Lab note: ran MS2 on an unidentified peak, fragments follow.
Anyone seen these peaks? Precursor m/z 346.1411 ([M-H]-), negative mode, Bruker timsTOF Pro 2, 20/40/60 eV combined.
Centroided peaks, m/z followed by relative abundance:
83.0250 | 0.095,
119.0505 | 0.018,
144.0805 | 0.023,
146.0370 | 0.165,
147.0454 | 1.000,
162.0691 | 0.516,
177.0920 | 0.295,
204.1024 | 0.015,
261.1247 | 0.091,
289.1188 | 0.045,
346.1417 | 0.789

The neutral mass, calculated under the [M-H]- assumption, is 346.1411 + 1.0073 = 347.1484 Da.
Elemental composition C17H21N3O5 (+0.7 ppm, RDBE 9), picked from 61 formulas within 10 ppm.
Explained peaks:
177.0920 C11H13O2-, loss of C6H7N3O3
162.0691 C8H8N3O-, loss of C9H12O4
147.0454 C9H7O2-, loss of C8H13N3O3
146.0370 C7H4N3O-, loss of C10H16O4
83.0250 C3H3N2O-, loss of C14H17NO4
All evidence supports C17H21N3O5 with the connectivity COc1cc2c(cc1OC)C(CC(=O)O)N(Cc1nonc1C)CC2.
